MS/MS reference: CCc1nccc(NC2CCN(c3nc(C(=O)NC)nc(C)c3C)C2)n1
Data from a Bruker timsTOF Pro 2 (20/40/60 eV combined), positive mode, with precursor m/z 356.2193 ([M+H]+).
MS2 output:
356.2218 = 100
176.1191 = 21
148.0879 = 15
233.1407 = 12
174.1036 = 8
215.1303 = 4
175.1010 = 2
163.0990 = 2
